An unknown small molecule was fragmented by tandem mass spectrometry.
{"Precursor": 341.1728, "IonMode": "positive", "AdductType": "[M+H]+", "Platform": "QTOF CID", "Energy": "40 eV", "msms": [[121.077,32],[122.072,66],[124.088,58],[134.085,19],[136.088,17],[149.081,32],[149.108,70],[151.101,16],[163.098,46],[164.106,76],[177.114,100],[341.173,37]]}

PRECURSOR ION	C17H21N6O2+
FRAGMENTS	177.114 C9H13N4+, 163.098 C8H11N4+, 149.108 C9H13N2+, 124.088 C6H10N3+, 122.072 C6H8N3+
FORMULA	C17H20N6O2
SMILES	Cc1oc(NC(=O)CN2CCn3c(nnc3C3CC3)C2)c(C#N)c1C
